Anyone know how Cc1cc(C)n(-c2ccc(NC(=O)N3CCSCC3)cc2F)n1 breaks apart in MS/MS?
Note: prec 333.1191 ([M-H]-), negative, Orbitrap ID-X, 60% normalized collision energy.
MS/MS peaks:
m_z = [204.0943,189.0707,184.0879,169.0647,158.0722,143.0614,102.0380]
int = [100,36,28,11,8,35,55]
ann = ["C11H11FN3-","","C11H10N3-","C10H7N3-","","","C4H8NS-"]
